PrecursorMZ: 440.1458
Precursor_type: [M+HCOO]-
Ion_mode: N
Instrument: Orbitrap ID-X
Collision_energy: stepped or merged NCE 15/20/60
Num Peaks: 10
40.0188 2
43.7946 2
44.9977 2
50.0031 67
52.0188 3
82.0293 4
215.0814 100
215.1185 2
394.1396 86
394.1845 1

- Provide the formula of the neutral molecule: C21H21N3O5
- Peak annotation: 394.1396 C21H20N3O5-
- Rings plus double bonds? 13
- Identify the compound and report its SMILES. COc1cc(NC(=O)c2nn(-c3ccc(C)cc3)c(=O)cc2OC)cc(OC)c1
